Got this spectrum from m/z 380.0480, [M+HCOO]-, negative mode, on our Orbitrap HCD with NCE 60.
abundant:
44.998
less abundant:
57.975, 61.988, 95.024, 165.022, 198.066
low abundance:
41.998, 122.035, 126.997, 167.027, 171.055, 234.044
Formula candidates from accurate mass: C15H14ClN3O2S (+0.8 ppm), C11H17Cl2F2NO4 (-1.4 ppm), C14H16Cl2FNO3 (+2.0 ppm), C12H18Cl2F3NS (+2.6 ppm), C11H12F3N5S2 (+3.5 ppm); 46 CHNOPSFCl formulas within 5 ppm. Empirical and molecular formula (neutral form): C15H14ClN3O2S. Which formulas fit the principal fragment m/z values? 126.997 C4H3N2OS-, 95.024 C4H3N2O-. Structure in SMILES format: S1CC(CC(=O)NCc2ccccc2Cl)n2c1nccc2=O.
